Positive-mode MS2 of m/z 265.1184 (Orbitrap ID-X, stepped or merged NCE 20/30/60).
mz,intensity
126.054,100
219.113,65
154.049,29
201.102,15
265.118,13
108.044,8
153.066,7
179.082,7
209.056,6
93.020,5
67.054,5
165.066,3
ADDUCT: [M+H]+
NEUTRAL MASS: 264.1110
PRECURSOR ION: C13H17N2O4+
FRAGMENTS: 219.113 C12H15N2O2+; 201.102 C12H13N2O+; 154.049 C7H8NO3+; 126.054 C6H8NO2+; 108.044 C6H6NO+
NEUTRAL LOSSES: CH2O2 (formic acid (or H2O + CO)) to 219.113
FORMULA: C13H16N2O4
RDBE: 7
GROUPS: carboxylic acid, amide, methoxy, pyridine
SMILES: COc1ccnc(C(=O)NC(CC2CC2)C(=O)O)c1
